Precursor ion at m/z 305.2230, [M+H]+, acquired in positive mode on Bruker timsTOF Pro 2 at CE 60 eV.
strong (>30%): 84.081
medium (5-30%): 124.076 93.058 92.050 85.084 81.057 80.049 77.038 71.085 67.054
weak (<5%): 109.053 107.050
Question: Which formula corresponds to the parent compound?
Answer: C18H28N2O2
Question: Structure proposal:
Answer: CCC(CC)C(=O)N1CCC(Nc2cccc(OC)c2)CC1
